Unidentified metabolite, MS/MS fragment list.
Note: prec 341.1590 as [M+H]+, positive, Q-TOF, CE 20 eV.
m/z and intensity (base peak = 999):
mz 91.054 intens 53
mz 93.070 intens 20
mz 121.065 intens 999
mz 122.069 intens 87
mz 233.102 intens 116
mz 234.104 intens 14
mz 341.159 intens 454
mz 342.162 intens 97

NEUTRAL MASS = 340.1511
PRECURSOR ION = C16H20F3N4O+
FRAGMENTS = 233.102 C9H12F3N4+, 121.065 C8H9O+, 91.054 C7H7+
FORMULA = C16H19F3N4O
RDBE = 8
GROUPS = methoxy; aniline nitrogen; benzene ring; pyrimidine; trifluoromethyl
SMILES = COc1ccccc1CN(C)c1nc(N(C)C)cc(C(F)(F)F)n1
